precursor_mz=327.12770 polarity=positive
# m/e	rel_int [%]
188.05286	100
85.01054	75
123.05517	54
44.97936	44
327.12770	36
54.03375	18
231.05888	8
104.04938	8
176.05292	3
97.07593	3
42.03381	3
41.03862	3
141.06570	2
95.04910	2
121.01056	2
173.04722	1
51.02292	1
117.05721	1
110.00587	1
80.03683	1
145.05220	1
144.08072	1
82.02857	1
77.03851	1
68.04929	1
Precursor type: [M+H]+. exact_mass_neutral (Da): 326.1201. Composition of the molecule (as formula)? C17H18N4OS. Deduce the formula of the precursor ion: C17H19N4OS+. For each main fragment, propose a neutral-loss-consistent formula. 188.05286 C11H10NS+; 123.05517 C6H7N2O+; 54.03375 C3H4N+. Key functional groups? amide, benzene ring, pyrazole, thiazole. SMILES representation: Cc1cc(C(=O)NCCc2csc(-c3ccccc3)n2)n(C)n1. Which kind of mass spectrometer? Orbitrap ID-X, MSn scans merged into one pseudo-MS2. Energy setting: stepped or merged NCE 20/30/40/60.
